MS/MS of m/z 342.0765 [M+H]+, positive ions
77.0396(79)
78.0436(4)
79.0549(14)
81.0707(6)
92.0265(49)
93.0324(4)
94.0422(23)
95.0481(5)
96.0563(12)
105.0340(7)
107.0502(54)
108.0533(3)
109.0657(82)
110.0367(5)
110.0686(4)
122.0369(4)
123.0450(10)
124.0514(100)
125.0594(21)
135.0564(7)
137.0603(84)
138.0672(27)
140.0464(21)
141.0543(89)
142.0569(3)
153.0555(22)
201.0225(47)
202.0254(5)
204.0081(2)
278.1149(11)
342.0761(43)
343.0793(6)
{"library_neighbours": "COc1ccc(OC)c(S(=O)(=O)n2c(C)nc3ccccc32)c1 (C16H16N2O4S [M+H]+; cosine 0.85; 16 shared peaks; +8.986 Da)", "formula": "C13H15N3O6S", "groups": "carboxylic acid, methoxy, sulfonamide, benzene ring, pyrazole", "smiles": "COc1ccc(OC)c(S(=O)(=O)Nc2cc(C(=O)O)n(C)n2)c1", "instrument": "Bruker timsTOF Pro 2", "collision_energy": "20/40/60 eV combined", "ccs": "176.3"}
